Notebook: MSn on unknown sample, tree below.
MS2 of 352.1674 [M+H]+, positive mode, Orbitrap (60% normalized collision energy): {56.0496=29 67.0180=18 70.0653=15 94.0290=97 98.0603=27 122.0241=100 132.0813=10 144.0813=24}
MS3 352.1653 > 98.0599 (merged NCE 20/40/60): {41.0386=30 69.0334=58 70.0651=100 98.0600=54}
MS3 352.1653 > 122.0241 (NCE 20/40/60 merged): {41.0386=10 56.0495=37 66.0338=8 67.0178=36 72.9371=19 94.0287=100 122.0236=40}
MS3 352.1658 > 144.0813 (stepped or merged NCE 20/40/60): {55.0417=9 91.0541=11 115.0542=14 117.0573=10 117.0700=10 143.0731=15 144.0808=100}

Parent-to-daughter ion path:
C20H22N3O3+ -(C15H14N2O2)-> C5H8NO+
C20H22N3O3+ -(C14H18N2O)-> C6H4NO2+
C20H22N3O3+ -(C10H12N2O3)-> C10H10N+
Predicted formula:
C20H21N3O3
Putative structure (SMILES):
O=C1CCCN1CCC1CN(C(=O)c2cc[nH]c(=O)c2)c2ccccc21
